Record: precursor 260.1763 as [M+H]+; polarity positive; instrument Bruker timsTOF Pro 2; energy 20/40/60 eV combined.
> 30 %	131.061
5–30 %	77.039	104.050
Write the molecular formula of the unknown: C15H21N3O
Formula, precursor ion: C15H22N3O+
Write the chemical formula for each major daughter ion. 131.061 C8H7N2+; 77.039 C6H5+
Marker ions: 77.039 = phenyl
Putative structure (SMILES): OCC1CCC(NCc2ccc3[nH]cnc3c2)CC1
